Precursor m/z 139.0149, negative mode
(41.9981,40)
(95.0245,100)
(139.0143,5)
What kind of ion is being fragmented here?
[M-H]-
Which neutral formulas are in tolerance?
C5H4N2O3 (-0.1 ppm), C3H6F2N2S (+1.4 ppm)
Based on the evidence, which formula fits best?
C5H4N2O3
What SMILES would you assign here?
O=c1cc(C(=O)O)cn[nH]1
MS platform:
Orbitrap ID-X
Which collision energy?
NCE 20
